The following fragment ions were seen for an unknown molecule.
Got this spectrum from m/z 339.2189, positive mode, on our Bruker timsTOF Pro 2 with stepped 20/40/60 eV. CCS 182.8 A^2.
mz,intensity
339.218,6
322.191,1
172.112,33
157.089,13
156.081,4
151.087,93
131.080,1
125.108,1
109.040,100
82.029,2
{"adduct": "[M+H]+", "neutral_mass": "338.2107", "precursor_ion": "C20H27N4O+", "fragments": "172.112 C12H14N+, 157.089 C11H11N+, 156.081 C11H10N+, 151.087 C8H11N2O+, 109.040 C5H5N2O+", "formula": "C20H26N4O", "rdbe": "10", "groups": "amide; benzene ring; indole; pyrazole", "smiles": "Cc1cccc2c(CCNC(=O)c3cnn(C(C)C)c3C)cn(C)c12"}
